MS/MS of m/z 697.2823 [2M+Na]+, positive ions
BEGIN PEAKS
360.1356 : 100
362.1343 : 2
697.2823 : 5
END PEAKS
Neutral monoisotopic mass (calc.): 337.1460. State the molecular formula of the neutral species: C16H23N3O3S. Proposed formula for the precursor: C32H46N6NaO6S2+. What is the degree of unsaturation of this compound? 7. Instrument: Bruker timsTOF Pro 2. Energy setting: 20 eV. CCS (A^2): 254.9.
